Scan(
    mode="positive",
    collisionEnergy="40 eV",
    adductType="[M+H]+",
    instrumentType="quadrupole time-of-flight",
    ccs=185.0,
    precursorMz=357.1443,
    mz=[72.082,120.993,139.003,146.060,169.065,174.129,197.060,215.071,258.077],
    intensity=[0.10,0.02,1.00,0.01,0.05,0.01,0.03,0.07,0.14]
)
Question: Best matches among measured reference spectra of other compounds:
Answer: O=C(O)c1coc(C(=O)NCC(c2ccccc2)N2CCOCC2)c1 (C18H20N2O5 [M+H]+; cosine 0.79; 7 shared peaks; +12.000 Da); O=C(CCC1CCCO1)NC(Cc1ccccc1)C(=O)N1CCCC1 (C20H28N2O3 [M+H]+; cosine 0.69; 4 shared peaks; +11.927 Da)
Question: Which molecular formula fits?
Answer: C19H20N2O5
Question: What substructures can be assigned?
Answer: carboxylic acid; amide; benzene ring; pyrrolidine; furan
Question: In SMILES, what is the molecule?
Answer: C(c1ccccc1)C(NC(=O)c1cc(C(=O)O)co1)C(=O)N1CCCC1
